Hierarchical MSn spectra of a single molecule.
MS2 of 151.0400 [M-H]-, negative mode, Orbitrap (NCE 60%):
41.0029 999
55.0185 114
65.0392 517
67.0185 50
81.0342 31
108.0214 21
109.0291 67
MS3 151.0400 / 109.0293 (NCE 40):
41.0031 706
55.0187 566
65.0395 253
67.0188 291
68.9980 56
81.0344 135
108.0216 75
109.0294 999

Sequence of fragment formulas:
C8H7O3-, minus C2H2O gives C6H5O2-
Formula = C8H8O3
Smiles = CC(=O)c1cc(O)cc(O)c1
Name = 3',5'-Dihydroxyacetophenone
